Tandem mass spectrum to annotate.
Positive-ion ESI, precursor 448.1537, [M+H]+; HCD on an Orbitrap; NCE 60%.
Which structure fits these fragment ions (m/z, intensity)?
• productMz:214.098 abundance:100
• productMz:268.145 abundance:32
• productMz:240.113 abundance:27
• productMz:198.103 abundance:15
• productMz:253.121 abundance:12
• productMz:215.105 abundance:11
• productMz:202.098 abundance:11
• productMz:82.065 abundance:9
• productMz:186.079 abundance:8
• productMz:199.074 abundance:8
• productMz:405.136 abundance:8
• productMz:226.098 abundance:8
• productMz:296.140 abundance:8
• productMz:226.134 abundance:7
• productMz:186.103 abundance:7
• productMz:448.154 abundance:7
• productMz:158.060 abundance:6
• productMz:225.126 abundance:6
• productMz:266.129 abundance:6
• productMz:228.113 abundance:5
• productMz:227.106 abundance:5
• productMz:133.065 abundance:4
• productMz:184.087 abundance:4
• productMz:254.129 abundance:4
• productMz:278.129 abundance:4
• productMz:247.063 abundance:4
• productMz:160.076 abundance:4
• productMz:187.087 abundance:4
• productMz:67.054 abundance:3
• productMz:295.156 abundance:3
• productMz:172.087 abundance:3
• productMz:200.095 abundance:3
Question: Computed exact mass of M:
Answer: 447.1462
Question: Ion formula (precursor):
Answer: C24H23ClN5O2+
Question: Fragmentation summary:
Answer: 268.145 C16H18N3O+; 240.113 C14H14N3O+; 214.098 C12H12N3O+; 202.098 C11H12N3O+; 198.103 C12H12N3+
Question: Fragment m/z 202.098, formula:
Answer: C11H12N3O+
Question: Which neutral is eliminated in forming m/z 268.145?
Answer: C8H5ClN2O
Question: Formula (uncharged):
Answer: C24H22ClN5O2
Question: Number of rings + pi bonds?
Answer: 16
Question: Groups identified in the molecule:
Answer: amide; methoxy; nitrile; benzene ring; piperidine; pyrimidine; aryl chloride
Question: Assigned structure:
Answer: COc1ccc(-c2cc(N3CCC(C(=O)Nc4cc(Cl)ccc4C#N)CC3)ncn2)cc1
